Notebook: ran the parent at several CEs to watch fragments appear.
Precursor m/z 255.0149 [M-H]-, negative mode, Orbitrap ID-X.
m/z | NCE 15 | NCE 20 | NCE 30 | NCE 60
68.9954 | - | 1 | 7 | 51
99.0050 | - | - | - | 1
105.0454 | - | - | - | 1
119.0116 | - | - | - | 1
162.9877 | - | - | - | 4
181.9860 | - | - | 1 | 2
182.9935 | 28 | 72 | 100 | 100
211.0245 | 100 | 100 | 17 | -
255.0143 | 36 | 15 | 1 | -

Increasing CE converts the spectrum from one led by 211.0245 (C7H7ClF3N2-) to one led by 182.9935 (C5H3ClF3N2-).
{"formula": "C8H8ClF3N2O2", "smiles": "Cc1c(Cl)c(C(F)(F)F)nn1C(C)C(=O)O"}
